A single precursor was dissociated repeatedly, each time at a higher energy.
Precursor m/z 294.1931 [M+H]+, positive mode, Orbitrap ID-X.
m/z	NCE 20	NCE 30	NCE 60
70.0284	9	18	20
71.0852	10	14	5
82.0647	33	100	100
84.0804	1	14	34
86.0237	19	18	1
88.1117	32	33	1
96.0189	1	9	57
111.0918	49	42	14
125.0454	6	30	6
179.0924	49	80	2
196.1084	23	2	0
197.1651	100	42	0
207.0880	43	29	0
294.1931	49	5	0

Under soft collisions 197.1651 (C11H21N2O+) leads; under hard collisions 82.0647 (C5H8N+) leads.
- Annotate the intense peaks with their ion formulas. 207.0880 C9H11N4O2+, 197.1651 C11H21N2O+, 179.0924 C8H11N4O+, 125.0454 C4H5N4O+, 111.0918 C6H11N2+, 96.0189 C3H2N3O+, 88.1117 C5H14N+, 84.0804 C5H10N+
- Neutral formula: C14H23N5O2
- Resolved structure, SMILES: CC(C)C(C)NC(=O)C1CCN(C(=O)c2cn[nH]n2)CC1
